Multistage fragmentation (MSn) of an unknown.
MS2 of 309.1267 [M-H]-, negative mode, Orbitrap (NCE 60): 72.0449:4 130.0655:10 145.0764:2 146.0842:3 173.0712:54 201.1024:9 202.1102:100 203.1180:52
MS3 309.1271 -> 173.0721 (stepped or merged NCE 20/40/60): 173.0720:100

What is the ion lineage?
C15H21N2O3S- -(C5H12O2S)-> C10H9N2O-
- Formula: C15H22N2O3S
- Report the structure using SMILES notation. C(=O)(CC)N1CCCc2cc(NS(=O)(=O)C(C)C)ccc21
